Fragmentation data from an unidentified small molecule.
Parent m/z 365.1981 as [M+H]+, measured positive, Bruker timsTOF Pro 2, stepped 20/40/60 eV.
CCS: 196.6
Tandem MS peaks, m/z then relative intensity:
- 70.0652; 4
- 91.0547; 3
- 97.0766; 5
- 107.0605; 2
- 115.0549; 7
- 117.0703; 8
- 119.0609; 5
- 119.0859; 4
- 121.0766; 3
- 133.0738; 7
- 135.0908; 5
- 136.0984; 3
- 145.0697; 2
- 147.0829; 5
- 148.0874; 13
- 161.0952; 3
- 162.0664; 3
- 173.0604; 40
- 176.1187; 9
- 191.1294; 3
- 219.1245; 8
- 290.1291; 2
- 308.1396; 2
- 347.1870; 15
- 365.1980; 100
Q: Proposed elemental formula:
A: C21H24N4O2
Q: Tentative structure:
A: Cc1c(C(=O)Nc2ccc(N3CCN(C)CC3)cn2)oc2c(C)cccc12
